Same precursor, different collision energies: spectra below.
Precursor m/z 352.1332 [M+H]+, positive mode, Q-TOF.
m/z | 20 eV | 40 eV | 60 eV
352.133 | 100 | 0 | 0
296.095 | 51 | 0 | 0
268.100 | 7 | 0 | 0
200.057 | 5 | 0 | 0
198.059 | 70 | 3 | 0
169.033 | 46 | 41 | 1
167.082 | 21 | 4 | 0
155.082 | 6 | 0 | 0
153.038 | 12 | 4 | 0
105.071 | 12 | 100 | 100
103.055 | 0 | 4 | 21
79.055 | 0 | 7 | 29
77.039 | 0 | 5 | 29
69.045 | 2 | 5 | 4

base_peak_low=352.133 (C16H22N3O4S+); base_peak_high=105.071 (C8H9+)
Peak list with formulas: 198.059 C9H12NO2S+, 169.033 C8H9O2S+, 167.082 C8H11N2O2+, 153.038 C8H9OS+, 105.071 C8H9+, 103.055 C8H7+, 77.039 C6H5+. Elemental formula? C16H21N3O4S. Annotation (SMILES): C1(c2nc(C)no2)OCCC1CNS(=O)(=O)c1ccc(C)c(C)c1.
